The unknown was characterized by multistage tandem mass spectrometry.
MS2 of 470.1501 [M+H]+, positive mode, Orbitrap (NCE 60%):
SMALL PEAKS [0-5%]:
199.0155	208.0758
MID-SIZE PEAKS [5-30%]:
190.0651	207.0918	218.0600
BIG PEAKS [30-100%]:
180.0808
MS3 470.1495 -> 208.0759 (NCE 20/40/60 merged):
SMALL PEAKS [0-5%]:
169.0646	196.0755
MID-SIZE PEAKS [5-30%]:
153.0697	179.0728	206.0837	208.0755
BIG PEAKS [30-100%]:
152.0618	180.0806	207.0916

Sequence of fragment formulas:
C22H21F5N3O3+ -(C8H11F5N2O2)-> C14H10NO+
1. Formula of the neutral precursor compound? C22H20F5N3O3
2. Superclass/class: Organoheterocyclic compounds > Benzazepines > Dibenzazepines
3. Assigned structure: c1cccc2c1NC(=O)C(NC(=O)C(C)(C)C(=O)NCC(F)(F)C(F)(F)F)c1ccccc1-2
